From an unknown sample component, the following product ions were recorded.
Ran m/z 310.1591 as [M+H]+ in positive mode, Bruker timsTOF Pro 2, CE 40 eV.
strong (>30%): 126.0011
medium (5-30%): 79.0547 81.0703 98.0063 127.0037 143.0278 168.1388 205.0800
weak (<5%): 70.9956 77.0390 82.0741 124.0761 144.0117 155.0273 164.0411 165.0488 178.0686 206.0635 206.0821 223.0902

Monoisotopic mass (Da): 309.1511
What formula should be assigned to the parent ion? C15H24N3O2S+
Fragment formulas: 223.0902 C11H15N2OS+; 205.0800 C11H13N2S+; 168.1388 C10H18NO+; 143.0278 C5H7N2OS+; 126.0011 C5H4NOS+; 98.0063 C4H4NS+; 81.0703 C6H9+; 79.0547 C6H7+
Assignment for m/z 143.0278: C5H7N2OS+
Which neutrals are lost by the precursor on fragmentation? C4H9NO (morpholine) to 223.0902
Elemental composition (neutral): C15H23N3O2S
What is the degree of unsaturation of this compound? 6
Contained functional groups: amide; tertiary amine; morpholine
Annotated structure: Cc1cc(C(=O)NC2CC(N3CCOCC3)C2(C)C)ns1
